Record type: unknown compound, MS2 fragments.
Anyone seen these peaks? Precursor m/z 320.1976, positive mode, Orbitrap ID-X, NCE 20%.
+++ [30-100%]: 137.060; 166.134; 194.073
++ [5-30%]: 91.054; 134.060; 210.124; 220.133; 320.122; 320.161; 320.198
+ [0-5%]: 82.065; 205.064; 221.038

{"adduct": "[M+H]+", "formula": "C17H25N3O3", "smiles": "CCCc1occc1C(=O)N1CCC(N2CCCNC2=O)CC1"}
